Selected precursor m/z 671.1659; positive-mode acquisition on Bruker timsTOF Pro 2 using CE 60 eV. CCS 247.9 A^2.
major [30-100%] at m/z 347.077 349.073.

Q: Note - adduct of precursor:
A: [2M+Na]+
Q: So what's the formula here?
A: C15H17ClN2O4
